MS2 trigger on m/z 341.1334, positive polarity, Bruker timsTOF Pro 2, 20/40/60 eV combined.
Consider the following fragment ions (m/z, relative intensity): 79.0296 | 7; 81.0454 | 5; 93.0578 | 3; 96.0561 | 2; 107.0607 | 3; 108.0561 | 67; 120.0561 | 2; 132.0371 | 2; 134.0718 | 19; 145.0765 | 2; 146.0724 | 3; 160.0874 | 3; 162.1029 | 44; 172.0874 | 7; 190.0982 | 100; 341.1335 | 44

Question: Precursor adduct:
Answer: [M+H]+
Question: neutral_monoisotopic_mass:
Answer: 340.1259
Question: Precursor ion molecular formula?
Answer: C14H16F3N6O+
Question: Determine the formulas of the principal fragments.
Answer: 190.0982 C10H12N3O+; 172.0874 C10H10N3+; 162.1029 C9H12N3+; 160.0874 C9H10N3+; 134.0718 C7H8N3+; 108.0561 C5H6N3+; 107.0607 C6H7N2+; 79.0296 C4H3N2+
Question: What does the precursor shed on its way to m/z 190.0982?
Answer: C4H4F3N3
Question: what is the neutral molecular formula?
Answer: C14H15F3N6O
Question: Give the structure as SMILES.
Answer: O=C(Nc1cc(C(F)(F)F)n[nH]1)C1CCN(c2cnccn2)CC1
